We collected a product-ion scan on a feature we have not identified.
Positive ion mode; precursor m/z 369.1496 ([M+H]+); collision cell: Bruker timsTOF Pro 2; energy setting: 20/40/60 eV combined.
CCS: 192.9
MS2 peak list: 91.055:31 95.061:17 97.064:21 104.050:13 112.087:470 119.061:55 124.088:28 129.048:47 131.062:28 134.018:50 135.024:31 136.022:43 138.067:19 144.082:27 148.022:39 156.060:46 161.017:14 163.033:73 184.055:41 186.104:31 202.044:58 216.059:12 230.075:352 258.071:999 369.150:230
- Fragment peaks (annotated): 258.071 C13H12N3OS+; 230.075 C12H12N3S+; 202.044 C10H8N3S+; 186.104 C11H12N3+; 184.055 C7H10N3OS+; 156.060 C6H10N3S+; 112.087 C5H10N3+
- Deduce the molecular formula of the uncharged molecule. C18H20N6OS
- Structure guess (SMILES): Cc1cc(NC(=O)CSc2nc(C3CC3)n(-c3ccccc3)n2)n(C)n1
